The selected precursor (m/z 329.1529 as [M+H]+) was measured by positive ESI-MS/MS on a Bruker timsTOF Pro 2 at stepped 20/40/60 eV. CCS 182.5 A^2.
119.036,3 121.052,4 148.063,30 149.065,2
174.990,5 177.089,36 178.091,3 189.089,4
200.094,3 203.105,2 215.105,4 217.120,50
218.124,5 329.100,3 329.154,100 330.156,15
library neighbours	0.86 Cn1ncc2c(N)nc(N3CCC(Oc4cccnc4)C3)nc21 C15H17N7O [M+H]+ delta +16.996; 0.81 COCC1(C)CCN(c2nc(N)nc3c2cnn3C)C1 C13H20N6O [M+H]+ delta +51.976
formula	C16H17FN6O
precursor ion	C16H18FN6O+
smiles	Fc1cccc(OC2CCN(c3nc(N)c4cnn(C)c4n3)C2)c1
name	6-[3-(3-fluorophenoxy)pyrrolidin-1-yl]-1-methyl-1H-pyrazolo[3,4-d]pyrimidin-4-amine
